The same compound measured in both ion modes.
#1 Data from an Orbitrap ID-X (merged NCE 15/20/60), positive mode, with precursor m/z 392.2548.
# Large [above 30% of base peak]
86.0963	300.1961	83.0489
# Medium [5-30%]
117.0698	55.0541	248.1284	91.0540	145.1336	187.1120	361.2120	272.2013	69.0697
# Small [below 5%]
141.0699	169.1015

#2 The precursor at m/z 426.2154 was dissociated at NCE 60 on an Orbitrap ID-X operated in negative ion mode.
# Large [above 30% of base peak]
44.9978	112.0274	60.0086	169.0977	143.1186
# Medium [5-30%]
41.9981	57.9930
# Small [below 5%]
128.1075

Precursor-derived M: 391.2475 from 392.2548 as [M+H]+; 391.2460 from 426.2154 as [M+Cl]-.
formula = C21H33N3O4
fragments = from the [M+H]+ precursor, 300.1961 C19H26NO2+, 248.1284 C14H18NO3+, 117.0698 C9H9+, 86.0963 C5H12N+, 55.0541 C4H7+
smiles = CNC(=O)C(NC(=O)C(CCCc1ccccc1)C(C)N(O)C=O)C(C)(C)C
